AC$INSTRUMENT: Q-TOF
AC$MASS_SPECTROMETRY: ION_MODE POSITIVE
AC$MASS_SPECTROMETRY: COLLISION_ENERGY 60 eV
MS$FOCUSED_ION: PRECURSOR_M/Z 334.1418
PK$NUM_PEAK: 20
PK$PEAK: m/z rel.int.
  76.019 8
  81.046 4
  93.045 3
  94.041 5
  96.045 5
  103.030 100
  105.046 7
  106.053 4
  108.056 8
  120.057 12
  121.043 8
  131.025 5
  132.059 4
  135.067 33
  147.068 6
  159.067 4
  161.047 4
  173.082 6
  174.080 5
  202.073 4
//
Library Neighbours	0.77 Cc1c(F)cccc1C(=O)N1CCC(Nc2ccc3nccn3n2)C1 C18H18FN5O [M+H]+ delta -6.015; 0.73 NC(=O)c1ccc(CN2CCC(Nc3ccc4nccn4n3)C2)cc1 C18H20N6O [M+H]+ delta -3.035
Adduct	[M+H]+
Neutral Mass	333.1338
Formula	C17H15N7O
Fragments	135.067 C6H7N4+; 120.057 C6H6N3+; 103.030 C6H3N2+
Groups	amide, nitrile, pyridine, pyrrolidine, imidazole
Smiles	N#Cc1ccc(C(=O)N2CCC(Nc3ccc4nccn4n3)C2)nc1
